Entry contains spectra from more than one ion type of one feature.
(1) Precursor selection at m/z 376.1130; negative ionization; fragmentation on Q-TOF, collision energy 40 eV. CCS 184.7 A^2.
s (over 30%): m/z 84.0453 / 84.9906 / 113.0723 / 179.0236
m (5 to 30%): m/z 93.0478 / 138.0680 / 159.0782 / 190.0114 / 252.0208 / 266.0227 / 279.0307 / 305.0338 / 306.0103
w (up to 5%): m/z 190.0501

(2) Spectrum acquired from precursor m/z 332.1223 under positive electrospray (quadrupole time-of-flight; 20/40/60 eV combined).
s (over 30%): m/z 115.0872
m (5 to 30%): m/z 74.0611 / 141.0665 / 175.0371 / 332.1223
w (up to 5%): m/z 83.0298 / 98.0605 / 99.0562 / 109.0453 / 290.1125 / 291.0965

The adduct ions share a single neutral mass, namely 331.1148 from 376.1130 as [M+HCOO]-, 331.1150 from 332.1223 as [M+H]+.
FORMULA	C14H16F3N3O3
FRAGMENTS	from the [M+H]+ precursor, 175.0371 C8H6F3O+; 115.0872 C5H11N2O+; 74.0611 C3H8NO+
SMILES	CC(=O)NC1CN(C(=O)NCc2cccc(OC(F)(F)F)c2)C1
